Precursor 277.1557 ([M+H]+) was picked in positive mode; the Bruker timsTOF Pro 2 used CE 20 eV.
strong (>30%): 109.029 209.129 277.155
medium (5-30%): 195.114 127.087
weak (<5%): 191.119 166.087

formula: C15H20N2O3
groups: amide, furan
smiles: Cc1occc1C(=O)N1CCCN(C(=O)C2CC2)CC1
